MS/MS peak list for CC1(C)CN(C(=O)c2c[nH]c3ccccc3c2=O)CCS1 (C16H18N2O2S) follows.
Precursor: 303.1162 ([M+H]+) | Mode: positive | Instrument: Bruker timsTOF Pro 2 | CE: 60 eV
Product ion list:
72.081 -> 4, 89.039 -> 39, 116.050 -> 100, 128.050 -> 17, 144.045 -> 32, 172.040 -> 31
CCS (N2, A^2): 170.1
